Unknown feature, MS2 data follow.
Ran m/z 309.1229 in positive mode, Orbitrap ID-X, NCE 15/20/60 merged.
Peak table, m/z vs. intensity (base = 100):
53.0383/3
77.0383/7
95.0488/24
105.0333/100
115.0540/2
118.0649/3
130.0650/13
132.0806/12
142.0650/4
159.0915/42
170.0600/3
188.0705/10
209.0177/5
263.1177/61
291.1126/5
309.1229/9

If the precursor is [M+H]+, then M = 309.1229 - 1.0073 = 308.1156 Da.
Mass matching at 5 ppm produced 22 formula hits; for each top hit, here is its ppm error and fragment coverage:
C8H14F2N8O3 -0.2 ppm, 98%
C13H17ClN6O +1.3 ppm, 75%
C18H16N2O3 -1.5 ppm, 98%
C12H17N6O2P +1.8 ppm, 75%
C9H18FN6O3P -1.9 ppm, 93%
Rather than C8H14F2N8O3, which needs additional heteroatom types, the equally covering C18H16N2O3 is selected (-1.5 ppm, RDBE 12).
The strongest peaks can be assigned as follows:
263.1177 C17H15N2O+, loss of formic acid (or H2O + CO) (CH2O2)
188.0705 C11H10NO2+, loss of C7H7NO
159.0915 C10H11N2+, loss of C8H6O3; tryptophan immonium
132.0806 C9H10N+, loss of C9H7NO3
130.0650 C9H8N+, loss of C9H9NO3; indolylmethyl (quinolinium)
105.0333 C7H5O+, loss of C11H12N2O2; benzoyl
77.0383 C6H5+, loss of C12H12N2O3; phenyl
Best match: N-benzoyltryptophan (C18H16N2O3), SMILES O=C(NC(Cc1c[nH]c2ccccc12)C(=O)O)c1ccccc1
Isomers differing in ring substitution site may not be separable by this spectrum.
